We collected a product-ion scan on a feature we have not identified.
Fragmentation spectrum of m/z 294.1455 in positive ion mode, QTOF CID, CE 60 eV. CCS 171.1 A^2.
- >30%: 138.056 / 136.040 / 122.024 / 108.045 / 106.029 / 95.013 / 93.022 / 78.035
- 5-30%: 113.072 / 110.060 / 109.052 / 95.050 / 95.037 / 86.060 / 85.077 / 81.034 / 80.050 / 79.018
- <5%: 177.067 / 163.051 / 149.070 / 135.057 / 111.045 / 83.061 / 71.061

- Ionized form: [M+H]+
- Provide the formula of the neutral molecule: C14H19N3O4
- Output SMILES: CCOC(=O)N1CCN(C(=O)c2ccc(OC)nc2)CC1
- Best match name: ethyl 4-(6-methoxypyridine-3-carbonyl)piperazine-1-carboxylate
